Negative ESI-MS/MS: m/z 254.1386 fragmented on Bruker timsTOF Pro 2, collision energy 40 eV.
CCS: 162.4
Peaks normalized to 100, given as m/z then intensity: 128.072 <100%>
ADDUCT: [M-H]-
CANDIDATE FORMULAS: C13H21NO4 (-4.6 ppm), C14H19F2NO (+9.4 ppm), C14H17N5 (-9.9 ppm); 10 CHNOPSFCl formulas within 10 ppm
FORMULA: C13H21NO4
SMILES: COC1(CC(=O)N2CCCCC2C(=O)O)CCC1
NAME: (2R)-1-[2-(1-methoxycyclobutyl)acetyl]piperidine-2-carboxylic acid
